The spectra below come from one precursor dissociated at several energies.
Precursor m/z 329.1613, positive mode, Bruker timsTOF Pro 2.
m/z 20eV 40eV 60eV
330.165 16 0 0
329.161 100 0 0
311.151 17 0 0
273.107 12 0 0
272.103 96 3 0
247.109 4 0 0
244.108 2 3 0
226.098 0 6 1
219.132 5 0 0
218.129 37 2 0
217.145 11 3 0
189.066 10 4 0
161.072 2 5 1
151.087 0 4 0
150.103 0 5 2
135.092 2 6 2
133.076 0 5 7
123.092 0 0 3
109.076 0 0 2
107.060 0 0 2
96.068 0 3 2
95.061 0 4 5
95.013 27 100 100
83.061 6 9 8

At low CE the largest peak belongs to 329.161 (C17H21N4O3+); by high CE, 95.013 (C5H3O2+) is largest.
Which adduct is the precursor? [M+H]+
What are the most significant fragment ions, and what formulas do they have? 311.151 C17H19N4O2+; 272.103 C14H14N3O3+; 218.129 C12H16N3O+; 217.145 C12H17N4+; 95.013 C5H3O2+
MolecularFormula: C17H20N4O3
Identify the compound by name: N-[(2R,3R)-1-cyclopropyl-2-(1-methyl-1H-imidazol-2-yl)-6-oxopiperidin-3-yl]furan-3-carboxamide
SMILES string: Cn1ccnc1C1C(NC(=O)c2ccoc2)CCC(=O)N1C1CC1
